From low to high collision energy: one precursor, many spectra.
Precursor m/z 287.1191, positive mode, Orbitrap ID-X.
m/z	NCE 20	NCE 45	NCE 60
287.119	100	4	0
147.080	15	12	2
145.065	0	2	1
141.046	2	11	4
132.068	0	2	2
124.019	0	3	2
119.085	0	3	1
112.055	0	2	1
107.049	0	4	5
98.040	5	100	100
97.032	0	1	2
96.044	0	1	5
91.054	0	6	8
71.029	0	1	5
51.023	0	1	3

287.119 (C16H16FN2O2+) rules the low-energy spectrum, and 98.040 (C5H5FN+) rules the high-energy one.
- PRECURSOR_TYPE: [M+H]+
- For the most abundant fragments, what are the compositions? 147.080 C10H11O+; 141.046 C6H6FN2O+; 98.040 C5H5FN+
- Assigned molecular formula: C16H15FN2O2
- In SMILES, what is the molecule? O=C(NC1CCc2ccccc2OC1)c1ccncc1F
